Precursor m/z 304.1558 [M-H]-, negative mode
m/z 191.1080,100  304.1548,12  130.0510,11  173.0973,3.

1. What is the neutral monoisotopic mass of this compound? 305.1627
2. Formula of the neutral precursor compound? C17H23NO4
3. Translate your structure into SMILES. C1(C(=O)O)COCCN1C(=O)CCCCc1ccc(C)cc1
4. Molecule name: 4-[5-(4-methylphenyl)pentanoyl]morpholine-3-carboxylic acid
5. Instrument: Bruker timsTOF Pro 2
6. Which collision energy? 20 eV
7. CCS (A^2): 178.6
